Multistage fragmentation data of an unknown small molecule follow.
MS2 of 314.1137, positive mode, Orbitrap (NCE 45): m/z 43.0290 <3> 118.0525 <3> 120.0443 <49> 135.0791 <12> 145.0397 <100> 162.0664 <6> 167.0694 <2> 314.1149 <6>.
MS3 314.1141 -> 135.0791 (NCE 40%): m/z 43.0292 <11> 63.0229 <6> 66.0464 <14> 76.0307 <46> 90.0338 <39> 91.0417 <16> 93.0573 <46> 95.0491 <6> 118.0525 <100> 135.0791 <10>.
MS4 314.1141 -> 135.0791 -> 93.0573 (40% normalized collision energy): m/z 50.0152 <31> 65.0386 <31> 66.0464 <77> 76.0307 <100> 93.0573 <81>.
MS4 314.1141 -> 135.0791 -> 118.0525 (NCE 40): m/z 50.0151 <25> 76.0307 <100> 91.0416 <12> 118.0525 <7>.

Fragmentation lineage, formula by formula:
C16H16N3O4+ -(C9H7O4)-> C7H9N3+ -(CH2N2)-> C6H7N+
C16H16N3O4+ -(C9H7O4)-> C7H9N3+ -(H3N)-> C7H6N2+
Which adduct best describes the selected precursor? [M+H]+. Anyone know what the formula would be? C16H15N3O4. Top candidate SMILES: c1cc(OC(=O)c2ccc(N=C(N)N)cc2)ccc1CC(=O)O.
